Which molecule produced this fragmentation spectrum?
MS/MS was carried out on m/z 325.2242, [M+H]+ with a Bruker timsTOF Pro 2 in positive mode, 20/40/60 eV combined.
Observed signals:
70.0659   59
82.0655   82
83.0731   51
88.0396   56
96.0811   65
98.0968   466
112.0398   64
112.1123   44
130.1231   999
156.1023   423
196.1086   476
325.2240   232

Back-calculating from [M+H]+, 325.2242 - 1.0073 yields a neutral mass of 324.2169 Da.
17 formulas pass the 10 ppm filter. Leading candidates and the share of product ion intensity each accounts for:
C9H28N10OS +0.3 ppm, 100%
C16H28N4O3 +2.4 ppm, 100%
C14H30F2N4S +3.1 ppm, 81%
C10H29N8O2P +5.6 ppm, 81%
C14H27F3N4O +10.0 ppm, 98%
Result: C16H28N4O3 (+2.4 ppm, RDBE 5). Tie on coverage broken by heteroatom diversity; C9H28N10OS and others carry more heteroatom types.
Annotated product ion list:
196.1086 C9H14N3O2+, loss of C7H15NO
156.1023 C8H14NO2+, loss of C8H15N3O
130.1231 C7H16NO+, loss of C9H13N3O2
98.0968 C6H12N+, loss of C10H17N3O3
82.0655 C5H8N+, loss of C11H21N3O3
In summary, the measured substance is COC1CN(C(=O)NCCCc2nc(C(C)C)no2)CCC1C, of composition C16H28N4O3.
Stereochemistry: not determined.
